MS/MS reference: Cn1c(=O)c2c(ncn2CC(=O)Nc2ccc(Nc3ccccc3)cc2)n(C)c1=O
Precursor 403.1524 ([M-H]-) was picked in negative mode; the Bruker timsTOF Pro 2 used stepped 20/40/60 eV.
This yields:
intense (above 30% of base peak): m/z 179.0578 209.0719 403.1520
moderate (5-30%): m/z 79.0307 122.0362 136.0518 164.0342
faint (below 5%): m/z 193.0736
CCS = 209.8
